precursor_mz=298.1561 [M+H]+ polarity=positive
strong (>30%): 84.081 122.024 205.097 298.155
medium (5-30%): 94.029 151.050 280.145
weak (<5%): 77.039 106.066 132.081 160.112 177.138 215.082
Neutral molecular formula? C17H19N3O2
Give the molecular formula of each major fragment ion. 280.145 C17H18N3O+; 205.097 C11H13N2O2+; 160.112 C11H14N+; 151.050 C7H7N2O2+; 122.024 C6H4NO2+; 94.029 C5H4NO+; 84.081 C5H10N+
Substructure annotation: amide; aniline nitrogen; benzene ring; pyridine; piperidine
What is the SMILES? O=C(c1cccnc1O)N1CCCC(Nc2ccccc2)C1
Instrument: Bruker timsTOF Pro 2
Which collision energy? stepped 20/40/60 eV
